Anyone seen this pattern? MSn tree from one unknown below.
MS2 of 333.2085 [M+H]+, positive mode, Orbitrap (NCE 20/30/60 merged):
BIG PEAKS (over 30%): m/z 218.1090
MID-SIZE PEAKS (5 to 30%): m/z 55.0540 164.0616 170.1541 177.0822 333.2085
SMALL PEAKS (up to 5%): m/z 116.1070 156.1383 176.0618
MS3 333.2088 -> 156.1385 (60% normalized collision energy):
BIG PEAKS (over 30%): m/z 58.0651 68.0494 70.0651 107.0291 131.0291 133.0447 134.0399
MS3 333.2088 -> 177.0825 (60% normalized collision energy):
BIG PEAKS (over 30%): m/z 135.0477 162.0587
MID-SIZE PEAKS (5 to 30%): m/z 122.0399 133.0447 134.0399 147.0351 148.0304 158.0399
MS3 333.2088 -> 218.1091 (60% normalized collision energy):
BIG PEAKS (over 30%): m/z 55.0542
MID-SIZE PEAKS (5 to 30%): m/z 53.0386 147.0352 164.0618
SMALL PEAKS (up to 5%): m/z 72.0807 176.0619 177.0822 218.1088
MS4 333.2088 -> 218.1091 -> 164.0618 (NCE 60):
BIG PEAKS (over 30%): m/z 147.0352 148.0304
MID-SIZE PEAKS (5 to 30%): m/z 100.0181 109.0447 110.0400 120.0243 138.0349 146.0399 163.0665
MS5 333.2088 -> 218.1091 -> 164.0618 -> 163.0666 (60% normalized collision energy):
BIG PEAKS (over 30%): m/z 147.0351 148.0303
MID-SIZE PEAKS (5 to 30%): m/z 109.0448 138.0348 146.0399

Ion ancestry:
C18H26FN4O+ -(C9H8FN3)-> C9H18NO+
C18H26FN4O+ -(C6H13NO)-> C12H13FN3+ -(C4H6)-> C8H7FN3+
formula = C18H25FN4O
smiles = CC1CN(C(C)(C)CNc2ncnc3ccc(F)cc23)CC(C)O1
